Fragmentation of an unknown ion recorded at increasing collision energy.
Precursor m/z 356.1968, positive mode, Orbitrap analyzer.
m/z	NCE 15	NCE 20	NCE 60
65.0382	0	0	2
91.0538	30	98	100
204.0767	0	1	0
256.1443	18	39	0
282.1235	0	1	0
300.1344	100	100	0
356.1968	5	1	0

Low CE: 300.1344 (C16H18N3O3+) most intense. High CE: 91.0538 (C7H7+) most intense.
Determine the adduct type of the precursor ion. [M+H]+. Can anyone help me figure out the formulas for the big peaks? 300.1344 C16H18N3O3+; 256.1443 C15H18N3O+; 91.0538 C7H7+. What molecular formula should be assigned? C20H25N3O3. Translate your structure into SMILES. CC(C)(C)n1nc(C2CCC(=O)C2)cc1NC(=O)OCc1ccccc1.
